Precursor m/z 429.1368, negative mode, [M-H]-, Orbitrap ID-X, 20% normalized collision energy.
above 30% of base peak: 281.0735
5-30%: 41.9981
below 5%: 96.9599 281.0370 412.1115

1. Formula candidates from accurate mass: C24H19FN4O3 (-0.1 ppm), C18H26F4O5S (+0.9 ppm), C9H20F6N10OS (-1.3 ppm), C20H28Cl2F4O (-2.9 ppm), C22H24FN2O4P (-3.9 ppm); 113 CHNOPSFCl formulas within 5 ppm
2. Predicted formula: C24H19FN4O3
3. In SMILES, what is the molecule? NC(=O)Nc1ccc(CNC(=O)c2ccccc2-c2ncc(-c3ccc(F)cc3)o2)cc1
